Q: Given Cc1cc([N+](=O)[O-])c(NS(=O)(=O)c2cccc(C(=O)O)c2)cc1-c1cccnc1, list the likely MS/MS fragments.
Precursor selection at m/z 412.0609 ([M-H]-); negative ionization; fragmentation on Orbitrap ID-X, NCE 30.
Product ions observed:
#1 141.002 , 71
#2 184.991 , 13
#3 228.077 , 100
#4 273.103 , 5
#5 304.108 , 11
#6 321.069 , 10
#7 368.070 , 39
#8 412.059 , 39
